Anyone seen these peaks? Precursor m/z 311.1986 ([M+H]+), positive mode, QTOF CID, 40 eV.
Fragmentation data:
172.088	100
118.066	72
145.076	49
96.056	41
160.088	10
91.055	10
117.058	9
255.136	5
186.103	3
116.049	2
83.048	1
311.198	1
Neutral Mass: 310.1906
Precursor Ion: C17H23N6+
Fragments: 172.088 C10H10N3+, 160.088 C9H10N3+, 118.066 C8H8N+, 96.056 C4H6N3+, 91.055 C7H7+
Diagnostic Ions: 91.055 = benzyl/tropylium
Formula: C17H22N6
Rdbe: 10
Groups: aniline nitrogen, benzene ring, pyrazole
Smiles: Cc1cc(CNc2ccnn2CC(C)C)ccc1-n1cncn1
